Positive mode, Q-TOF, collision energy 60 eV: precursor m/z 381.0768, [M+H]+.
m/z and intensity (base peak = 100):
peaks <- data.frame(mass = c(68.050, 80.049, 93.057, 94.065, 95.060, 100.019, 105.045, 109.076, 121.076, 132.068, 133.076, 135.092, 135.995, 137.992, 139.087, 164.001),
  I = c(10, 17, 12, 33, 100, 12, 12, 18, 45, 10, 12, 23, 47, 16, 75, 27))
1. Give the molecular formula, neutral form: C16H17ClN4O3S
2. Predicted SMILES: c1(C#N)ccc(Cl)cc1S(=O)(=O)N1CC(CO)C(c2cnn(C)c2)C1
